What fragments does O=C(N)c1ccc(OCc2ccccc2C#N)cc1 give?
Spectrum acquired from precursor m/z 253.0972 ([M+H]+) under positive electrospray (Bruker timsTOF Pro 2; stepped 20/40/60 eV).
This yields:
253.098,5 [C15H13N2O2+]
236.071,35 [C15H10NO2+]
210.092,7 [C14H12NO+]
208.076,5 [C14H10NO+]
182.097,2 [C13H12N+]
180.081,2 [C13H10N+]
165.069,3 [C13H9+]
121.029,3 [C7H5O2+]
116.050,100 [C8H6N+]
109.052,3 [C6H7NO+]
92.026,3 [C6H4O+]
89.039,35 [C7H5+]
CCS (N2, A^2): 162.3
